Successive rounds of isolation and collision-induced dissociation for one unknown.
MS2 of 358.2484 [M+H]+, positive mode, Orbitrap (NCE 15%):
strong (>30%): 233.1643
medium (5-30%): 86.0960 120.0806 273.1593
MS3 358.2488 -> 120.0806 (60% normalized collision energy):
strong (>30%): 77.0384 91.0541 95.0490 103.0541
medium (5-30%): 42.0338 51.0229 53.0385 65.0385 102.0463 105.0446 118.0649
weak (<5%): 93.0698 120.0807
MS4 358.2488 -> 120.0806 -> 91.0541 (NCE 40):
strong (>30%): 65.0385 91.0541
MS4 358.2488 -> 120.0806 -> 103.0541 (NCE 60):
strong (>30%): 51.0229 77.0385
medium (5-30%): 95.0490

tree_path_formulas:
C21H32N3O2+ -(C13H22N2O2)-> C8H10N+ -(CH3N)-> C7H7+
C21H32N3O2+ -(C13H22N2O2)-> C8H10N+ -(H3N)-> C8H7+
Q: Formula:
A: C21H31N3O2
Q: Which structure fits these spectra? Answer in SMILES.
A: O=C(C(Cc1ccccc1)NC(=O)NC1CCCCC1)N1CCCCC1
